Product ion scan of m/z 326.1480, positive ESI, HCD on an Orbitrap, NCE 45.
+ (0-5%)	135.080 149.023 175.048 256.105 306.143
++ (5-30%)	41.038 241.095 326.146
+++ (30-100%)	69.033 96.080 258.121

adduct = [M+H]+
formula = C16H18F3N3O
precursor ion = C16H19F3N3O+
groups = amide, pyridine, pyrrolidine, trifluoromethyl
smiles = O=C(C1CC1)N1CCC2CN(c3ccc(C(F)(F)F)cn3)CC21
